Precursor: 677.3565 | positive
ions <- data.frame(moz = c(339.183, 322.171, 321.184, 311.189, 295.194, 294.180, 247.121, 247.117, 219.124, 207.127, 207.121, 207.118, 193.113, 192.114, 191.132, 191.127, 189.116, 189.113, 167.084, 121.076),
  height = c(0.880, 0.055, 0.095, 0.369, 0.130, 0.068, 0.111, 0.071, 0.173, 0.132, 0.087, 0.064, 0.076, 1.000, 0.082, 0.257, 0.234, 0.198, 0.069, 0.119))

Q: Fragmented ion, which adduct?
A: [2M+H]+
Q: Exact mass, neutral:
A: 338.1743
Q: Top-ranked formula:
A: C19H22N4O2
Q: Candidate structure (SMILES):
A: Cc1ccccc1C1C(=O)NCCN1C(=O)c1cc(N(C)C)ccn1
Q: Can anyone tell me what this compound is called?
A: 4-[4-(dimethylamino)pyridine-2-carbonyl]-3-(2-methylphenyl)piperazin-2-one
Q: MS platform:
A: Bruker timsTOF Pro 2
Q: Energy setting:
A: 60 eV
